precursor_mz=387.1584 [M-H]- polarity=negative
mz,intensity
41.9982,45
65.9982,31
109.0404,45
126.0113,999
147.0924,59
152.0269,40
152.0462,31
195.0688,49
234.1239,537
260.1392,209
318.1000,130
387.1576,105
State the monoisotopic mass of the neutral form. 388.1666
Possible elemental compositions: C14H26F2N2O8 (-0.1 ppm), C20H25ClN4O2 (-2.4 ppm), C13H21F5N6O2 (+2.7 ppm), C17H25F5O4 (-4.2 ppm); 58 CHNOPSFCl formulas within 5 ppm
Identify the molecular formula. C20H25ClN4O2
Peak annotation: 318.1000 C16H17ClN3O2-; 260.1392 C14H18N3O2-; 234.1239 C12H16N3O2-; 147.0924 C9H11N2-; 126.0113 C6H5ClN-
What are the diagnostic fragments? 41.9982 = cyanate
Tentative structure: O=c1cc(N2CCN(c3cccc(Cl)c3)CC2)[nH]c(=O)n1C1CCCCC1
Which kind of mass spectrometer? Orbitrap ID-X
CE: NCE 45
